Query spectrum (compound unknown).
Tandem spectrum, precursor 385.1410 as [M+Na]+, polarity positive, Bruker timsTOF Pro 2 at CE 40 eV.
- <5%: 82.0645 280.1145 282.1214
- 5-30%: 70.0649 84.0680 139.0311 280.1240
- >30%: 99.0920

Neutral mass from [M+Na]+: 385.1410 - 22.9892 = 362.1518 Da.
Elemental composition C18H23ClN4O2 (+2.3 ppm, RDBE 9), picked from 87 formulas within 10 ppm.
Here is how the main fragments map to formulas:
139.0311 C8H8Cl+, loss of C10H15N4NaO2
99.0920 C5H11N2+, loss of C13H12ClN2NaO2
84.0680 C4H8N2+, loss of C14H15ClN2NaO2
70.0649 C4H8N+, loss of C14H15ClN3NaO2
Substructures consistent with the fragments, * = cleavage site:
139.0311 *C(C)c1cccc(Cl)c1
99.0920 *CN1CCN(*)CC1
84.0680 *N1CCN(*)CC1
Best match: Cc1cc(CN2CCN(C(=O)NC(C)c3cccc(Cl)c3)CC2)no1 [C18H23ClN4O2]
